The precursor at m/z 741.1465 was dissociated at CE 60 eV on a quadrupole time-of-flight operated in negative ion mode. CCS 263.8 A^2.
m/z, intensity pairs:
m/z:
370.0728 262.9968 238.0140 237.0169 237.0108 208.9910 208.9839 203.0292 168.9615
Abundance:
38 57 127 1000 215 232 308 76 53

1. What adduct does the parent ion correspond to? [2M-H]-
2. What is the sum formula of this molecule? C18H17N3O2S2
3. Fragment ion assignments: 203.0292 C10H7N2OS-
4. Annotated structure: c1cc(C)cc(NC(=O)Cc2nc3sc4c(c3c(=O)[nH]2)CCCS4)c1
